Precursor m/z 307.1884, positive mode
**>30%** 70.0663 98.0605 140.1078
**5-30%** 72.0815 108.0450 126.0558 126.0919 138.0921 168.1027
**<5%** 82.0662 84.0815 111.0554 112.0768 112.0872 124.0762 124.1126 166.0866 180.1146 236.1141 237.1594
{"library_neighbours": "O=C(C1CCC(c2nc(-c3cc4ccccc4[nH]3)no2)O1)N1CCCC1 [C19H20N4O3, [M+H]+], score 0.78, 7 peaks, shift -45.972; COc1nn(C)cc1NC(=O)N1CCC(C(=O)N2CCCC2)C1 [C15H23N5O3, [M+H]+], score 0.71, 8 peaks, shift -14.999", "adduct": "[M+H]+", "neutral_mass": "306.1804", "candidate_formulas": "C14H22N6O2 (+2.3 ppm), C12H27N4O3P (-3.1 ppm), C13H26N2O6 (+6.7 ppm); 19 CHNOPSFCl formulas within 10 ppm", "formula": "C14H22N6O2", "precursor_ion": "C14H23N6O2+", "fragments": "168.1027 C9H14NO2+, 140.1078 C8H14NO+, 138.0921 C8H12NO+, 126.0558 C6H8NO2+, 108.0450 C6H6NO+, 98.0605 C5H8NO+, 72.0815 C4H10N+, 70.0663 C4H8N+", "diagnostic_ions": "70.0663 = pyrrolinium (proline/pyrrolidine immonium)", "smiles": "CC(C)N1CC(C(=O)N2CCCC2c2nnn[nH]2)CCC1=O", "instrument": "Bruker timsTOF Pro 2", "collision_energy": "40 eV", "ccs": "170.4"}
